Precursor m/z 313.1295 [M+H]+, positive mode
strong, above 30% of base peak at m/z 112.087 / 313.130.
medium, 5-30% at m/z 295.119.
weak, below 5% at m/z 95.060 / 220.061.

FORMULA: C16H16N4O3
NEUTRAL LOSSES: H2O (water) to 295.119
GROUPS: amide, methoxy, benzene ring, pyridine, imidazole
SMILES: COc1ccc2c(=O)c(C(=O)NCCc3cnc[nH]3)c[nH]c2c1
INSTRUMENT: Orbitrap ID-X
COLLISION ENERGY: NCE 20
